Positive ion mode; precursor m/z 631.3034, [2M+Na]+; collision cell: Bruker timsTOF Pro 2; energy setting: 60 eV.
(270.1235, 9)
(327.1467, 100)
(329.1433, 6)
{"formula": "C12H24N4O3S", "precursor_ion": "C24H48N8NaO6S2+", "rdbe": "3", "smiles": "CNC(=O)N1CCN(S(=O)(=O)N2CCCCCC2)CC1"}
